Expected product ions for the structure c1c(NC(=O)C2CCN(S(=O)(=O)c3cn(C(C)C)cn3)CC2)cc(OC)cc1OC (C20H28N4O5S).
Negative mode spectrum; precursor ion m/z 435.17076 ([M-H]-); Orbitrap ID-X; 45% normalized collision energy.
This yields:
    137.04825 | 3.4 C7H7NO2-
    146.00309 | 11.1 C3H4N3O2S-
    152.07180 | 26.2 C8H10NO2-
    173.03921 | 17.2 C6H9N2O2S-
    188.05020 | 100.0 C6H10N3O2S-
    246.11423 | 5.0 C14H16NO3-
